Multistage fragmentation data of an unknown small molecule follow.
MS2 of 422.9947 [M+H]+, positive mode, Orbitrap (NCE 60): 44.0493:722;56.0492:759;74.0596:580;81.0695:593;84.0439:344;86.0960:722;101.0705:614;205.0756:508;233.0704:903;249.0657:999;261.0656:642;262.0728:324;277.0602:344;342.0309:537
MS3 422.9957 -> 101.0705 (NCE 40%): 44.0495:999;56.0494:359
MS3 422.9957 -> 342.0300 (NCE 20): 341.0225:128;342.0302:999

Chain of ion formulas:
C16H11N2O8S2+ -(HO3S)-> C16H10N2O5S+
{"formula": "C16H10N2O8S2", "smiles": "O=C1C(c2[nH]c3ccc(S(=O)(=O)O)cc3c2O)=Nc2ccc(S(=O)(=O)O)cc21", "name": "Indigotindisulfonic acid"}
